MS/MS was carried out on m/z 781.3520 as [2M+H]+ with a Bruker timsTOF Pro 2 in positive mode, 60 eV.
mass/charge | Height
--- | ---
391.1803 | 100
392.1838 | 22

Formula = C19H26N4O3S
Groups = methoxy, tertiary amine, sulfonamide, benzene ring, piperidine, pyrrolidine, pyrazole
Smiles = COc1ccccc1-n1cc(S(=O)(=O)N2CCC3(CCCN(C)C3)C2)cn1
